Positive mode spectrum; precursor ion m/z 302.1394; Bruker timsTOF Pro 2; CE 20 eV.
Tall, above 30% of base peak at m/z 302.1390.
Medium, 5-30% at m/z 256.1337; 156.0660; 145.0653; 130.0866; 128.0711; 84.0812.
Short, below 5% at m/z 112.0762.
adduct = [M+H]+
formula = C17H19NO4
name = 1-[2-(1-benzofuran-2-yl)propanoyl]-3-methylpyrrolidine-3-carboxylic acid
smiles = CC(C(=O)N1CCC(C)(C(=O)O)C1)c1cc2ccccc2o1
